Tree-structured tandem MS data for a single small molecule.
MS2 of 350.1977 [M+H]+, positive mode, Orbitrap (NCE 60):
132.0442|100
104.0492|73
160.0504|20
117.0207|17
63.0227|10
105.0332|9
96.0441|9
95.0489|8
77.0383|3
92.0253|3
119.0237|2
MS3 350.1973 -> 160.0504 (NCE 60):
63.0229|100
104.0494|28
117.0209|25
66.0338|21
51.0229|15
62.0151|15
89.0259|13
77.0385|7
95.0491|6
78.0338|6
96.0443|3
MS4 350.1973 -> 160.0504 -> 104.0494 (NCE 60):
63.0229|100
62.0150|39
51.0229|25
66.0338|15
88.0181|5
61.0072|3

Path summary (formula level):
C20H24N5O+ -(C12H18N2)-> C8H6N3O+ -(CN2O)-> C7H6N+
1. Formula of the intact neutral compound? C20H23N5O
2. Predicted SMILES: Cc1cccc(N2CCN(C(=O)c3ccc4c(c3)nnn4C)CC2)c1C
